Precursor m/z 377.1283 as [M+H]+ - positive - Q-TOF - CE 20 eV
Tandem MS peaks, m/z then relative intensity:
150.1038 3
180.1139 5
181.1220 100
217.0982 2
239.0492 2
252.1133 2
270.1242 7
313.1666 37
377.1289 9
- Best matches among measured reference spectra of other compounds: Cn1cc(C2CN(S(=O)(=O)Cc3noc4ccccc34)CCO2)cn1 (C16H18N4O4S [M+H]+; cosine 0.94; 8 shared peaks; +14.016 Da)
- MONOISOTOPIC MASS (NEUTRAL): 376.1205
- Neutral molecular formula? C17H20N4O4S
- Annotate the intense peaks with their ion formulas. 180.1139 C9H14N3O+; 150.1038 C8H12N3+
- Molecular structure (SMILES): CCn1cc(C2CN(S(=O)(=O)Cc3noc4ccccc34)CCO2)cn1
- Can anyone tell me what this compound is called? 3-({[2-(1-ethyl-1H-pyrazol-4-yl)morpholin-4-yl]sulfonyl}methyl)-1,2-benzoxazole
